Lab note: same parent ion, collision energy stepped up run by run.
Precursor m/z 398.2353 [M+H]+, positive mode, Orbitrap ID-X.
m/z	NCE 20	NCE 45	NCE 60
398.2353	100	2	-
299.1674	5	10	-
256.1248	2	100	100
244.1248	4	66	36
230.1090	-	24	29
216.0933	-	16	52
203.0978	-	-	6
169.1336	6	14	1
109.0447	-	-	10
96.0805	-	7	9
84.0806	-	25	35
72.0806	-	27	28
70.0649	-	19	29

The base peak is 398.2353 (C22H29FN5O+) when the collision energy is low and 256.1248 (C15H15FN3+) when it is high.
1. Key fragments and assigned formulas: 256.1248 C15H15FN3+, 244.1248 C14H15FN3+, 230.1090 C13H13FN3+, 216.0933 C12H11FN3+, 169.1336 C9H17N2O+, 84.0806 C5H10N+, 72.0806 C4H10N+, 70.0649 C4H8N+
2. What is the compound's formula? C22H28FN5O
3. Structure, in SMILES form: O=C(CN1CCCN(c2ccnc(Cc3ccc(F)cc3)n2)CC1)N1CCCC1
